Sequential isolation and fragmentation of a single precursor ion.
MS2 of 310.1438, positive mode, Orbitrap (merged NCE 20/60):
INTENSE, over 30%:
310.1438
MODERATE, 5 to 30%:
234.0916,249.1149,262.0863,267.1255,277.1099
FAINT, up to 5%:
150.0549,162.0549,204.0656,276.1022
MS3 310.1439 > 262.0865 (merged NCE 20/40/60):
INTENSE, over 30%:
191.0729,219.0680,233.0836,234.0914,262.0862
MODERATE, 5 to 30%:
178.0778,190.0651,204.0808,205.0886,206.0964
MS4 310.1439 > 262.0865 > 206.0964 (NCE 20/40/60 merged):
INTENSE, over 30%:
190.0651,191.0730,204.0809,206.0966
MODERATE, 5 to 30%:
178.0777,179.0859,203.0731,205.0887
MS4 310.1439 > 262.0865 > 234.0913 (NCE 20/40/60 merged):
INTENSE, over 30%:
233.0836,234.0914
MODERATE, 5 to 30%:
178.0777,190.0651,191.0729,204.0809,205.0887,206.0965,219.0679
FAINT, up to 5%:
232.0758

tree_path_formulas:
C19H20NO3+ -(C2H8O)-> C17H12NO2+ -(C2O2)-> C15H12N+
C19H20NO3+ -(C2H8O)-> C17H12NO2+ -(CO)-> C16H12NO+
{"adduct": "[M+H]+", "formula": "C19H19NO3", "smiles": "COc1ccc2c(=O)c(-c3c(C)cc(C)cc3C)c(O)[nH]c2c1"}
